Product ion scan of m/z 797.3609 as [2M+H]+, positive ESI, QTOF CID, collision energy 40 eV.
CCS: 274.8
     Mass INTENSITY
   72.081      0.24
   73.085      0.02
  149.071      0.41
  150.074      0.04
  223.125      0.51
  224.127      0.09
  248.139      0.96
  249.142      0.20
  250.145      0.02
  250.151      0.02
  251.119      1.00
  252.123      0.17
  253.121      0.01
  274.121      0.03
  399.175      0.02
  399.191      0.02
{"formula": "C21H23FN4O3", "groups": "amide, urea, benzene ring, aryl fluoride", "smiles": "CCCC(NC(=O)NCc1ccc(F)cc1)C(=O)Nc1ccc2oc(C)nc2c1"}
